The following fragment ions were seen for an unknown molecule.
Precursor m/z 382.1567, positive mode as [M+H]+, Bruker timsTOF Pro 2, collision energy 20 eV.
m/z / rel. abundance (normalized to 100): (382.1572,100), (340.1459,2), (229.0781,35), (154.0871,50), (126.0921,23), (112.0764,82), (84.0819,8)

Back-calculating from [M+H]+, 382.1567 - 1.0073 yields a neutral mass of 381.1494 Da.
My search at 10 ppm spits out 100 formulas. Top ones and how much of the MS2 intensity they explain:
C22H24NO3P +0.1 ppm, 100%
C12H23N5O9 -0.4 ppm, 100%
C21H20FN3O3 +1.5 ppm, 100%
C17H19N9S +2.7 ppm, 100%
C13H19N9O5 -3.9 ppm, 100%
Although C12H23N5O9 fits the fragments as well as C21H20FN3O3 does, the formula is C21H20FN3O3 (+1.5 ppm, RDBE 13).
Taking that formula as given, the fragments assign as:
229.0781 C13H10FN2O+, loss of C8H11NO2
126.0921 C7H12NO+, loss of C14H9FN2O2
112.0764 C6H10NO+, loss of C15H11FN2O2
84.0819 C5H10N+, loss of C16H11FN2O3; tetrahydropyridinium (piperidine type)
Structural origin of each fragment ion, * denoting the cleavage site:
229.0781 *Nc1ccc2nc(-c3ccc(F)cc3)oc2c1
126.0921 *C1CCN(C(C)=O)CC1
84.0819 *C1CCN(*)CC1
Identity: 1-acetyl-N-[2-(4-fluorophenyl)-1,3-benzoxazol-6-yl]piperidine-4-carboxamide, C21H20FN3O3, structure CC(=O)N1CCC(C(=O)Nc2ccc3nc(-c4ccc(F)cc4)oc3c2)CC1.
